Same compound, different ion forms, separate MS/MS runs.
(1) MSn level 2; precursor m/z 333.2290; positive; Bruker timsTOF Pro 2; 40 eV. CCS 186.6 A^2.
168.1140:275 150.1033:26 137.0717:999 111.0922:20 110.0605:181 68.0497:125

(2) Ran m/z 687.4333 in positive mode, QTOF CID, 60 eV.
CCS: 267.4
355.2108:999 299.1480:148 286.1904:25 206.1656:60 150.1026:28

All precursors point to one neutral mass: 332.2217 from 333.2290 as [M+H]+; 332.2220 from 687.4333 as [2M+Na]+.
{"formula": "C18H28N4O2", "fragments": "from the [M+H]+ precursor, 168.1140 C8H14N3O+; 137.0717 C7H9N2O+; 110.0605 C6H8NO+; 68.0497 C4H6N+", "smiles": "Cc1noc(C)c1CN(C)C(=O)c1cc(C(C)C)n(C(C)(C)C)n1"}
